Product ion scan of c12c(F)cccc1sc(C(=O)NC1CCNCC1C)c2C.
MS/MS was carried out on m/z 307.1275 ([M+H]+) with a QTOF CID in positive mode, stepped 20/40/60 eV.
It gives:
strong (>30%): 307.129 [C16H20FN2OS+] 193.013 [C10H6FOS+] 165.018 [C9H6FS+]
medium (5-30%): 145.012 98.097 [C6H12N+]
weak (<5%): 133.045 121.046
Ion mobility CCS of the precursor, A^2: 174.4
